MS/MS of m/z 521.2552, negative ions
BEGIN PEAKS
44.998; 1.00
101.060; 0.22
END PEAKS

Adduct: [M+HCOO]-
Formula: C27H37FO6
Class: Steroids and steroid derivatives / Hydroxysteroids
Groups: ester; ketone; alcohol; steroid-type tetracycle
Name: Betamethasone valerate
Smiles: C1=C2CCC3C4CC(C)C(OC(=O)CCCC)(C(=O)CO)C4(C)CC(O)C3(F)C2(C)C=CC1=O
Instrument: Orbitrap ID-X
Collision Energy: NCE 60%
